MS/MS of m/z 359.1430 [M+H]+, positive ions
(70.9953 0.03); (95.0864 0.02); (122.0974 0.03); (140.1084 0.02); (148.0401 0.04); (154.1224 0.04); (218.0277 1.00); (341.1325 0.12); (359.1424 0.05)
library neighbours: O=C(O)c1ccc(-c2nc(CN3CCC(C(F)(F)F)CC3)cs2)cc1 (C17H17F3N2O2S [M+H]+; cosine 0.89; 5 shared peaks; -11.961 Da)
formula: C19H22N2O3S
neutral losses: H2O (water) to 341.1325
rdbe: 10
smiles: C1C2CC(O)CCC2CN1Cc1csc(-c2ccc(C(=O)O)cc2)n1
instrument: Bruker timsTOF Pro 2
collision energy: 40 eV
ccs: 192.2
